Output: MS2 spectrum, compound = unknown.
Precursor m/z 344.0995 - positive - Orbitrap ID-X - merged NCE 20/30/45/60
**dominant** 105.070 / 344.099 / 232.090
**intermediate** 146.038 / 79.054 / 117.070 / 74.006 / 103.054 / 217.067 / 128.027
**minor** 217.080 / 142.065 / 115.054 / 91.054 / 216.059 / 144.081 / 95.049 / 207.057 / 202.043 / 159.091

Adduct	[M+H]+
Formula	C16H17N5S2
Groups	thioether, benzene ring, pyrimidine
Smiles	CSc1nnc(CSc2ncccn2)n1CCc1ccccc1
